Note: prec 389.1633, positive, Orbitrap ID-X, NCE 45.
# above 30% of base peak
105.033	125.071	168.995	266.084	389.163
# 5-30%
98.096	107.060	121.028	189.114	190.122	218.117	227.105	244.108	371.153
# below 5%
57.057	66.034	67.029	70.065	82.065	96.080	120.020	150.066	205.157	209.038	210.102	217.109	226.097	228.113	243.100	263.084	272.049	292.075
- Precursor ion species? [M+H]+
- Formula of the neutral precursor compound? C19H24N4O3S
- Assign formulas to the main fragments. 371.153 C19H23N4O2S+, 292.075 C13H14N3O3S+, 266.084 C13H16NO3S+, 226.097 C13H12N3O+, 168.995 C7H5O3S+, 107.060 C6H7N2+, 105.033 C7H5O+, 98.096 C6H12N+
- Which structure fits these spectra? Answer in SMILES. Cc1cc(C)nc(NC(=O)c2cccc(S(=O)(=O)N3CCCCCC3)c2)n1
